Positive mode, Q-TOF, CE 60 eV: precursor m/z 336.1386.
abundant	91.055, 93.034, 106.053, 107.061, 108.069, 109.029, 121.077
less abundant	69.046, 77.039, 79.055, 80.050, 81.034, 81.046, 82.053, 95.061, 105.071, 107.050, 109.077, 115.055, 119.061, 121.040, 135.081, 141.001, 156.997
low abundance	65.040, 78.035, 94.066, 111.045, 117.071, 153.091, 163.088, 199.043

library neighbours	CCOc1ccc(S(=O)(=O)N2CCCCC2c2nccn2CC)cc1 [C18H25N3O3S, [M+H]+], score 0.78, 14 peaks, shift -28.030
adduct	[M+H]+
neutral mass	335.1304
formula	C16H21N3O3S
precursor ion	C16H22N3O3S+
fragments	107.061 C6H7N2+, 106.053 C6H6N2+, 93.034 C6H5O+
groups	sulfonamide; benzene ring; pyrrolidine; imidazole
smiles	CCCOc1ccc(S(=O)(=O)N2CCCC2c2ncc[nH]2)cc1
